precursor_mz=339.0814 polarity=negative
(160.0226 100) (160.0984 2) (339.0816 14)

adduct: [M-H]-
formula: C18H16N2O3S
groups: amide; methoxy; benzene ring; thiazole
smiles: O=C(Nc1cc(OC)cc(OC)c1)c1cnc(-c2ccccc2)s1
name: N-(3,5-dimethoxyphenyl)-2-phenyl-1,3-thiazole-5-carboxamide
instrument: Bruker timsTOF Pro 2
collision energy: stepped 20/40/60 eV
ccs: 187.9
